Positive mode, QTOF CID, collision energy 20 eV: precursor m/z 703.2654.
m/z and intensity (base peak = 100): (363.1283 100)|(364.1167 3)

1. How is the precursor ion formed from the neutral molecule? [2M+Na]+
2. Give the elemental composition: C13H15F3N8
